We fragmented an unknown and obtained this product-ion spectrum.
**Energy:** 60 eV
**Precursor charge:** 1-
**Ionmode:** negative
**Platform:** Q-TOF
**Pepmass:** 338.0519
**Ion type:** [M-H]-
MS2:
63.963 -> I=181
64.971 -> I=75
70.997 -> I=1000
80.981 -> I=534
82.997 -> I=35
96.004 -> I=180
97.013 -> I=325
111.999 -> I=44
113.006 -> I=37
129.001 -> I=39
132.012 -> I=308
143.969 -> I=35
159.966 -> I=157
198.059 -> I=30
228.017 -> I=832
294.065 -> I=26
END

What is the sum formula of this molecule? C15H17NO4S2. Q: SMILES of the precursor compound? Cc1cc(S(=O)(=O)N2CC3C4C=CC(C4)C3C2)sc1C(=O)O. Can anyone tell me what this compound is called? 5-[(2R,6S)-4-azatricyclo[5.2.1.0,2,6]dec-8-ene-4-sulfonyl]-3-methylthiophene-2-carboxylic acid.
